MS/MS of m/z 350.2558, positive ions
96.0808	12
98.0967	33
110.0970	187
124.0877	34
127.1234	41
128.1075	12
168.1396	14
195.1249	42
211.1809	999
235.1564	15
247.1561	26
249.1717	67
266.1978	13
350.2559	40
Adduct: [M+H]+. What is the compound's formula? C18H31N5O2. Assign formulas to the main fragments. 249.1717 C13H21N4O+, 211.1809 C12H23N2O+, 110.0970 C7H12N+. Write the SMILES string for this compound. Cc1n[nH]c(C)c1NC(=O)CN1CCCC(CNC(=O)C(C)(C)C)C1. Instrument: Bruker timsTOF Pro 2. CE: 40 eV. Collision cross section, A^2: 189.2.
